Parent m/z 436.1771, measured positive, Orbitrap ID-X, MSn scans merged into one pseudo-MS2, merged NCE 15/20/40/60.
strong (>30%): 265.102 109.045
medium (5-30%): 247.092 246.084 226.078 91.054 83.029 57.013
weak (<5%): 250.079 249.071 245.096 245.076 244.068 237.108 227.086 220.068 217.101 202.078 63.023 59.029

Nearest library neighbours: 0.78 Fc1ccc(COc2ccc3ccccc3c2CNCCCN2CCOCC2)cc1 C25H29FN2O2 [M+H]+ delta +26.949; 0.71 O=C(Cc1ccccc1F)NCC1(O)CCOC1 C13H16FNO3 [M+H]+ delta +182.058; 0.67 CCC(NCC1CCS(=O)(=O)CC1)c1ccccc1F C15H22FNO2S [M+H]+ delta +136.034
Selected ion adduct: [M+H]+
Empirical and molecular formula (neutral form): C23H22FN5O3
Formula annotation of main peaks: 265.102 C18H14FO+, 247.092 C18H12F+, 109.045 C7H6F+
Which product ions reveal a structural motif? 109.045 = fluorobenzyl, 91.054 = benzyl/tropylium
Functional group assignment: amide, secondary amine, benzene ring, aryl fluoride
Structure, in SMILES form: c1cc(OCc2ccccc2F)c(CNCCNC(=O)c2nonc2N)c2ccccc12
